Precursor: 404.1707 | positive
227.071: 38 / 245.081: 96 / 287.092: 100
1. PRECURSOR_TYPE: [M+NH4]+
2. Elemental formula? C21H22O7
3. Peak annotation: 287.092 C16H15O5+; 245.081 C14H13O4+; 227.071 C14H11O3+
4. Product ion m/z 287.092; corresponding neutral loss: C5H11NO2
5. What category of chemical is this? Phenylpropanoids and polyketides > Coumarins and derivatives > Pyranocoumarins
6. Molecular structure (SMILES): CC=C(C)C(=O)OC1c2c(ccc3ccc(=O)oc23)OC(C)(C)C1OC(C)=O
7. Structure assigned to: Pteryxin
8. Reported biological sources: Peucedanum japonicum, Seseli gummiferum, among others
9. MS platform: Orbitrap ID-X
10. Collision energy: 20% (normalized)
